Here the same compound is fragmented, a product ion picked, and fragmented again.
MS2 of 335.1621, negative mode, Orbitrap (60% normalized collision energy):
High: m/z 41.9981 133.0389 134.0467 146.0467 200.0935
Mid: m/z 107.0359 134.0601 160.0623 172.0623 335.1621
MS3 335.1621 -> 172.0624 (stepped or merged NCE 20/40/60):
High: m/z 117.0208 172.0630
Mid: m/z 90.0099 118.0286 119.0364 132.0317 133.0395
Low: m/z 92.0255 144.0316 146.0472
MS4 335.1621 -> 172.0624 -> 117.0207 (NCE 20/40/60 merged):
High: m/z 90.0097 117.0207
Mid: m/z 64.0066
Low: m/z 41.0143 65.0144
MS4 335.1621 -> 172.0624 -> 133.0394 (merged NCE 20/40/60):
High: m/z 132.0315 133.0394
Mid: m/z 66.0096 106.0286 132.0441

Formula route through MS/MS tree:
C18H19N6O- -(C10H13NO)-> C8H6N5- -(C3H5N)-> C5HN4-
C18H19N6O- -(C10H13NO)-> C8H6N5- -(C3H3)-> C5H3N5-
Precursor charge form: [M-H]-
Predicted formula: C18H20N6O
Structure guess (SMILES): Cc1ccccc1C(=O)NC1CCN(c2ncnc3nc[nH]c23)CC1
